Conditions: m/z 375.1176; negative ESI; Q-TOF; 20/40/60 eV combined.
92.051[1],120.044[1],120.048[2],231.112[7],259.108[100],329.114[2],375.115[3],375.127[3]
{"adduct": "[M+HCOO]-", "formula": "C15H17F3N2O3", "precursor_ion": "C16H18F3N2O5-", "groups": "amide; alcohol; benzene ring; piperidine; trifluoromethyl", "name": "4-[2-(2,2,2-trifluoro-1-hydroxyethyl)piperidine-1-carbonyl]benzamide", "smiles": "NC(=O)c1ccc(C(=O)N2CCCCC2C(O)C(F)(F)F)cc1"}
